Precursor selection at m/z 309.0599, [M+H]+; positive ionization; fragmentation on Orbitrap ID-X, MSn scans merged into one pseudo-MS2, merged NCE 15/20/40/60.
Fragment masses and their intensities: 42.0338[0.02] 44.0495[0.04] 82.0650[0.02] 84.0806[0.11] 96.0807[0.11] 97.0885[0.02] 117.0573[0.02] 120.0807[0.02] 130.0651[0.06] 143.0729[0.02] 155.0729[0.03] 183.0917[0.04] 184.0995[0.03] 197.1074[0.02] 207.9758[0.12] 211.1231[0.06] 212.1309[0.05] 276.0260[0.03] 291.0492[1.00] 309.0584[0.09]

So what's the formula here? C14H17BrN2O. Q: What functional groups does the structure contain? alcohol; tertiary amine; benzene ring; indole; pyrrolidine; aryl bromide. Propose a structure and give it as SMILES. CN1CCCC1C(O)c1c[nH]c2ccc(Br)cc12.
